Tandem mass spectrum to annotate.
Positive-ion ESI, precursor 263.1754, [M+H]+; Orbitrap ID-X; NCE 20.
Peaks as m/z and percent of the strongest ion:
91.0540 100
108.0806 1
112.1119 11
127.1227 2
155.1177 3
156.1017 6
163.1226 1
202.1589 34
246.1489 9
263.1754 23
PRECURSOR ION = C15H23N2O2+
FRAGMENTS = 246.1489 C15H20NO2+; 202.1589 C14H20N+; 156.1017 C8H14NO2+; 112.1119 C7H14N+; 91.0540 C7H7+
NEUTRAL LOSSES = H3N (ammonia) to 246.1489
FORMULA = C15H22N2O2
GROUPS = primary amine; carbamate; benzene ring; piperidine
SMILES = CC1(C)CC(N)CN(C(=O)OCc2ccccc2)C1
